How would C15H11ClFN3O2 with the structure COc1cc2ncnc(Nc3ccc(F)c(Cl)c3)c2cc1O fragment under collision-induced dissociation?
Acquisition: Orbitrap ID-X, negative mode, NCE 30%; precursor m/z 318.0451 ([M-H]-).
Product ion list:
strong (>30%): 303.020 [C14H7ClFN3O2-]
medium (5-30%): 275.026 302.013 [C14H6ClFN3O2-] 318.044 [C15H10ClFN3O2-]
weak (<5%): 267.044 [C14H6FN3O2-]
